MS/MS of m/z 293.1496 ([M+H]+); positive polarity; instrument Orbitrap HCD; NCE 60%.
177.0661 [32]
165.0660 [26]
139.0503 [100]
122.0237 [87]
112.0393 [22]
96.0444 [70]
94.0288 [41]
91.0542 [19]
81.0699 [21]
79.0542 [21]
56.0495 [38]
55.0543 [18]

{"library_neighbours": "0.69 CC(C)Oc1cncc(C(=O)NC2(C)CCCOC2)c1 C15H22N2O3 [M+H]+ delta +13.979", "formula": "C15H20N2O4", "precursor_ion": "C15H21N2O4+", "fragments": "139.0503 C6H7N2O2+, 122.0237 C6H4NO2+, 96.0444 C5H6NO+, 94.0288 C5H4NO+, 56.0495 C3H6N+", "groups": "amide, pyridine", "smiles": "C1COCCC12CC(NC(=O)c1cncc(O)c1)CCO2"}
